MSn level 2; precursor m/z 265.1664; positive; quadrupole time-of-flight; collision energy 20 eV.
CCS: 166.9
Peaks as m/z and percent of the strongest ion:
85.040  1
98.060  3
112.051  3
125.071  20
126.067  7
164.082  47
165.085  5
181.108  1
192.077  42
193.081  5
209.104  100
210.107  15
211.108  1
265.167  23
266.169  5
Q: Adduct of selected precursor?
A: [M+H]+
Q: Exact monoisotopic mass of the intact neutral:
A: 264.1586
Q: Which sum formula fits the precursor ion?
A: C13H21N4O2+
Q: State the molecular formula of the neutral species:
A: C13H20N4O2
Q: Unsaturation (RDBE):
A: 6
Q: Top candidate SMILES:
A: CC(C)COc1cncc(NCC2CCC(=O)N2)n1
